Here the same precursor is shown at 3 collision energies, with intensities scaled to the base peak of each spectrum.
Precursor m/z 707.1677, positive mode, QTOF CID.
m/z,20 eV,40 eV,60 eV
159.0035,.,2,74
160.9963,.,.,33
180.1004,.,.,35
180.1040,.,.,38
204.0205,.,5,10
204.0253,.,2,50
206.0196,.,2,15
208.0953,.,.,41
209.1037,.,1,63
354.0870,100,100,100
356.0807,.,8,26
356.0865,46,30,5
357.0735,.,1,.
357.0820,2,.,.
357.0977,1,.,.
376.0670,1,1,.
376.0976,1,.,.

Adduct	[2M+H]+
Formula	C15H16ClF4NO2
Smiles	O=C(COc1ccc(F)cc1Cl)NC1CCCCC1C(F)(F)F
Name	2-(2-chloro-4-fluorophenoxy)-N-[2-(trifluoromethyl)cyclohexyl]acetamide
